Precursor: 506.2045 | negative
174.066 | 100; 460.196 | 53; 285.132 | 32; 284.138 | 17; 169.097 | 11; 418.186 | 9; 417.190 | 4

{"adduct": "[M+HCOO]-", "candidate_formulas": "C25H27N5O4 (0.0 ppm), C20H36ClF3NO3P (-2.3 ppm), C22H33F2NO5S (+3.4 ppm), C19H38Cl2FN3O2S (+3.7 ppm), C20H35F4NO2S2 (+3.8 ppm); 78 CHNOPSFCl formulas within 5 ppm", "formula": "C25H27N5O4", "smiles": "CC(=O)Nc1ccc(CC(=O)N2CCCC(c3nc(-c4ccc(NC(C)=O)cc4)no3)C2)cc1", "name": "N-[4-(5-{1-[2-(4-ACETAMIDOPHENYL)ACETYL]PIPERIDIN-3-YL}-1,2,4-OXADIAZOL-3-YL)PHENYL]ACETAMIDE", "instrument": "Orbitrap ID-X", "collision_energy": "20% (normalized)"}
